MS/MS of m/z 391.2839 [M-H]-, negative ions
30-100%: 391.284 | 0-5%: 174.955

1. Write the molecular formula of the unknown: C24H40O4
2. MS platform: Orbitrap ID-X
3. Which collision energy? merged NCE 20/60
